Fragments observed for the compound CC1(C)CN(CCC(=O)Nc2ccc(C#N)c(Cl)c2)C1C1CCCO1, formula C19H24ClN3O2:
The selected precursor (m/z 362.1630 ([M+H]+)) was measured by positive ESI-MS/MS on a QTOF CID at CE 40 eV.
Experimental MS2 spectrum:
tall (over 30%): [168.139 [C10H18NO+], 139.112 [C9H15O+]]
medium (5 to 30%): [97.065 [C6H9O+], 93.070 [C7H9+], 179.001 [C8H4ClN2O+], 138.128 [C9H16N+], 150.128 [C10H16N+], 84.045 [C4H6NO+]]
short (up to 5%): [98.097 [C6H12N+], 362.163 [C19H25ClN3O2+], 121.102 [C9H13+], 124.113 [C8H14N+], 95.086 [C7H11+], 151.006 [C7H4ClN2+], 207.032 [C10H8ClN2O+], 122.098 [C8H12N+], 79.055 [C6H7+], 111.081 [C7H11O+], 165.022 [C8H6ClN2+], 91.055 [C7H7+]]
Collision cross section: 194.1
